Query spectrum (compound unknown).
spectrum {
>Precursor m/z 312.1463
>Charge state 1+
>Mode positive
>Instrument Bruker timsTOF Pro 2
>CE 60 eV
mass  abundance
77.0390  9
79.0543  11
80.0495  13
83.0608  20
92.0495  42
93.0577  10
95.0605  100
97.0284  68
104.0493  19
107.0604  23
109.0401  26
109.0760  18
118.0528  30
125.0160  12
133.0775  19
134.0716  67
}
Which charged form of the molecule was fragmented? [M+H]+. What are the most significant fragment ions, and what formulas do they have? 134.0716 C7H8N3+, 97.0284 C5H5O2+, 95.0605 C5H7N2+. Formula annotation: C16H17N5O2. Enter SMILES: Cn1cc(C2OCCC2C(=O)Nc2n[nH]c3ccccc23)cn1.
